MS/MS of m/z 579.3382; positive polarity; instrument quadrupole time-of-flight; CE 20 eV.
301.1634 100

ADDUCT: [2M+Na]+
FORMULA: C14H22N4O2
FRAGMENTS: 301.1634 C14H22N4NaO2+
RDBE: 6
